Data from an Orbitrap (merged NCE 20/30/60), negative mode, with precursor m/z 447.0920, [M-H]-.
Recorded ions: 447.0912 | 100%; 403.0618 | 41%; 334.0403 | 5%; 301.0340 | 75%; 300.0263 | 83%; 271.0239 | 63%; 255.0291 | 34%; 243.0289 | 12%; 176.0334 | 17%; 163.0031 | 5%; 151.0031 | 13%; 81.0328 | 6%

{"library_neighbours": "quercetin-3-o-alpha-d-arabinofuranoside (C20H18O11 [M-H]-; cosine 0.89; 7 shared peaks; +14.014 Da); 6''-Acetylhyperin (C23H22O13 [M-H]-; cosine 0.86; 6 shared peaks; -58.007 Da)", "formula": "C21H20O11", "diagnostic_ions": "151.0031 = flavonoid A-ring RDA ion (1,3A-)", "rdbe": "12", "np_class": "Shikimates and Phenylpropanoids / Flavonoids", "smiles": "c1(-c2oc3cc(O)cc(O)c3c(=O)c2OC2OC(C)C(O)C(O)C2O)ccc(O)c(O)c1", "name": "quercitrin"}
